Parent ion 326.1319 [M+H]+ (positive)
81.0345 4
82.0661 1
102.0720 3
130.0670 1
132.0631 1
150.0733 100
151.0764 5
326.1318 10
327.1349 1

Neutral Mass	325.1238
Formula	C15H17F2N3O3
Groups	amide, lactam, alcohol, tertiary amine, benzene ring, pyrrolidine
Smiles	O=C1CN(C(=O)CN2CC(F)(F)CC2CO)c2ccccc2N1
Instrument	Bruker timsTOF Pro 2
Collision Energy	stepped 20/40/60 eV
